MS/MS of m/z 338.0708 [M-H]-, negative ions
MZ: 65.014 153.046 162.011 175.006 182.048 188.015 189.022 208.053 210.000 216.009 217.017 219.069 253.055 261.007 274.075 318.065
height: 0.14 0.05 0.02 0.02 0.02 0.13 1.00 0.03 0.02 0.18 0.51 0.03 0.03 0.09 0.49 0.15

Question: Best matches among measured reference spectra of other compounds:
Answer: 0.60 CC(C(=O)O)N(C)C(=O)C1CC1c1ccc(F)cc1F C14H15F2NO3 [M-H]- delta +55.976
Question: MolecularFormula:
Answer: C15H15ClFN3O3
Question: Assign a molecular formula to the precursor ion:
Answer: C15H14ClFN3O3-
Question: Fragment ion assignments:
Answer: 318.065 C15H13ClN3O3-, 274.075 C14H13ClN3O-, 65.014 C3HN2-
Question: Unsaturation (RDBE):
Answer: 9
Question: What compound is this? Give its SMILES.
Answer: CCCN(Cc1c(F)cccc1Cl)C(=O)c1cc(C(=O)O)[nH]n1
Question: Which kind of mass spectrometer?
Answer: Orbitrap ID-X, MSn scans merged into one pseudo-MS2
Question: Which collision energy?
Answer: stepped or merged NCE 15/20/40/60
